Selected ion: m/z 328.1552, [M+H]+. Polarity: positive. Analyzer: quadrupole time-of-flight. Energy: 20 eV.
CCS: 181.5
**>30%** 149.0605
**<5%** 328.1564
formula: C19H21NO4
precursor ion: C19H22NO4+
smiles: COC(=O)c1cccc(CN(C)Cc2ccc3c(c2)OCCO3)c1
